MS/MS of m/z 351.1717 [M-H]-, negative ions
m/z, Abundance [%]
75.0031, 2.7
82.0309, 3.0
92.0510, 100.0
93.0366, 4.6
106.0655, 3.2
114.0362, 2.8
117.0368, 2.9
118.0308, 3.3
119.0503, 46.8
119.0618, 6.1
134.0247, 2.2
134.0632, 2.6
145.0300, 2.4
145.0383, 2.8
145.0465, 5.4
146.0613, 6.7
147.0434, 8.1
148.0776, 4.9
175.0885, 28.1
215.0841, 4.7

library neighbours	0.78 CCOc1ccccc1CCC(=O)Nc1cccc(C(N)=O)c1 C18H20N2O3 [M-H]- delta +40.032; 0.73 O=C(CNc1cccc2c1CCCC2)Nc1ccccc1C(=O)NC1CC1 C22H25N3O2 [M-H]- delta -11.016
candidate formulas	C13H26ClFN6O2 (0.0 ppm), C21H24N2O3 (+0.8 ppm), C16H27F3N2OS (-1.8 ppm), C18H28ClF3O (+2.6 ppm), C19H29O4P (-3.9 ppm); 47 CHNOPSFCl formulas within 10 ppm
formula	C21H24N2O3
precursor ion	C21H23N2O3-
groups	amide; benzene ring
smiles	CCOc1ccccc1CCC(=O)Nc1cccc(C(=O)NC2CC2)c1
name	N-cyclopropyl-3-[3-(2-ethoxyphenyl)propanamido]benzamide
instrument	Bruker timsTOF Pro 2
collision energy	60 eV
ccs	193.9
